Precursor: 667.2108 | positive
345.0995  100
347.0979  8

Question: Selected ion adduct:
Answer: [2M+Na]+
Question: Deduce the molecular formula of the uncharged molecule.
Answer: C14H18N4O3S
Question: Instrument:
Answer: Bruker timsTOF Pro 2
Question: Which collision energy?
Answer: 20/40/60 eV combined
Question: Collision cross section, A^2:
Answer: 245.0
